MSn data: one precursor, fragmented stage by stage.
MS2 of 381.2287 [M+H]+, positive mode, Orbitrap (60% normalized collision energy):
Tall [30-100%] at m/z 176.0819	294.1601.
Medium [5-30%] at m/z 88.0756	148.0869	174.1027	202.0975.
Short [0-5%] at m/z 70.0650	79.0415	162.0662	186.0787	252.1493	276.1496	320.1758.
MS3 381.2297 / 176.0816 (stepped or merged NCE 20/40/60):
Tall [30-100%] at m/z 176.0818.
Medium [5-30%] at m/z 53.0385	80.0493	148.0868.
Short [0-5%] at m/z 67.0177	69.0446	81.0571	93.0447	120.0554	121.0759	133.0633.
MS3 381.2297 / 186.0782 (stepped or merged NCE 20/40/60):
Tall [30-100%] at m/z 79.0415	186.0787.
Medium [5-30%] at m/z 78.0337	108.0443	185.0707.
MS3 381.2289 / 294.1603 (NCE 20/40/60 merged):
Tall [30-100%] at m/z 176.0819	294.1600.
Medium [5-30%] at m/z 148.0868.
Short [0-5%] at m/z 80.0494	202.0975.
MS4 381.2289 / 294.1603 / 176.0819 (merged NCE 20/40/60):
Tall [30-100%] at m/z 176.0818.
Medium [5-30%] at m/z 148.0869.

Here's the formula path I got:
C22H29N4O2+, minus C13H19NO gives C9H10N3O+
C22H29N4O2+, minus C11H19N2O gives C11H10N2O+
C22H29N4O2+, minus C4H9NO gives C18H20N3O+, minus C9H10 gives C9H10N3O+
- Which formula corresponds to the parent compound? C22H28N4O2
- Class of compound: Organoheterocyclic compounds > Diazinanes > Piperazines
- Structure, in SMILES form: Cc1cccc(C2CC(=O)c3c(C)nc(N4CCN(CCO)CC4)nc3C2)c1
